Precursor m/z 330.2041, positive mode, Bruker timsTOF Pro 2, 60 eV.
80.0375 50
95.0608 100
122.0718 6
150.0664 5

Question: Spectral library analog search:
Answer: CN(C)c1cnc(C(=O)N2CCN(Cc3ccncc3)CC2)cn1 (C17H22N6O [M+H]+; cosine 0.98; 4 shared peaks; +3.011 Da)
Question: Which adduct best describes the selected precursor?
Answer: [M+H]+
Question: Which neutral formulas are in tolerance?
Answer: C18H26F3NO (+0.5 ppm), C16H23N7O (+1.3 ppm), C13H24FN7O2 (-2.2 ppm); 23 CHNOPSFCl formulas within 10 ppm
Question: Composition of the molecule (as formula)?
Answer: C16H23N7O
Question: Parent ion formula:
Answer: C16H24N7O+
Question: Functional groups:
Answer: amide, piperidine
Question: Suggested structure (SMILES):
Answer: CCn1cnnc1C1CCCN(C(=O)c2cnc(N(C)C)cn2)C1
Question: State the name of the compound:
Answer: 5-[3-(4-ethyl-4H-1,2,4-triazol-3-yl)piperidine-1-carbonyl]-N,N-dimethylpyrazin-2-amine
